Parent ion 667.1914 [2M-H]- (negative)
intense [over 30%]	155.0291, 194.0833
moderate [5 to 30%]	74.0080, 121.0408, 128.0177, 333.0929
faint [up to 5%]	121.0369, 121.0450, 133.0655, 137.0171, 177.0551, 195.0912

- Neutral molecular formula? C16H18N2O4S
- Annotated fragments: 194.0833 C10H12NO3-; 155.0291 C6H7N2OS-; 133.0655 C9H9O-
- In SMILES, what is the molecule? COc1ccc(C(CC(=O)O)NC(=O)CCc2nccs2)cc1
- Which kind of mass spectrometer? Bruker timsTOF Pro 2
- CE: 60 eV
- Collision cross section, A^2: 246.3
